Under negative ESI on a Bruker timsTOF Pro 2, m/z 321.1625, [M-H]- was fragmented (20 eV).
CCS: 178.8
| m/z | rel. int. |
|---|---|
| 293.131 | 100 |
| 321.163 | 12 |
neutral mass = 322.1693
formula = C17H23FN2O3
fragments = 293.131 C15H18FN2O3-
smiles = C(=O)(NCCNC(=O)C1CCCC1)c1cccc(F)c1OCC
